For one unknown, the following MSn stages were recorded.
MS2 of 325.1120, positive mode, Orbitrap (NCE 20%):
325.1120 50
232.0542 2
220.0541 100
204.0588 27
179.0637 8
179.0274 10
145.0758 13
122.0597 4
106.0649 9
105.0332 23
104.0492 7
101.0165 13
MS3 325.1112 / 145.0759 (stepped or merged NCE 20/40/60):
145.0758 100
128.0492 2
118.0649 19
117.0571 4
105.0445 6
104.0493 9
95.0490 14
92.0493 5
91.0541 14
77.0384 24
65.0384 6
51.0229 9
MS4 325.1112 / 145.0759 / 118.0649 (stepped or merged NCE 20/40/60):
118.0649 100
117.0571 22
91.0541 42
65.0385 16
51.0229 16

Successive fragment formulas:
C17H17N4OS+, minus C8H8N2OS gives C9H9N2+, minus CHN gives C8H8N+
1. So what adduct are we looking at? [M+H]+
2. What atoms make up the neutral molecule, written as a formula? C17H16N4OS
3. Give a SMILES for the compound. c1ccccc1C(=O)NC(=S)NC1=NN(c2ccccc2)CC1
